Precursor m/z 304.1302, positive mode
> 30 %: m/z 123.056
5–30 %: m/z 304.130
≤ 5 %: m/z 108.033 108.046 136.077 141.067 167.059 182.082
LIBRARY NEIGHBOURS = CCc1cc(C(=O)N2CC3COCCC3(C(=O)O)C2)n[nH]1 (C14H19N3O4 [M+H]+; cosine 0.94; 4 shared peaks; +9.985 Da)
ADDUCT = [M+H]+
FORMULA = C15H17N3O4
SMILES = CCc1cc(C(=O)N(C)c2ccc(OCC(=O)O)cc2)n[nH]1
INSTRUMENT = Bruker timsTOF Pro 2
COLLISION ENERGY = 20/40/60 eV combined
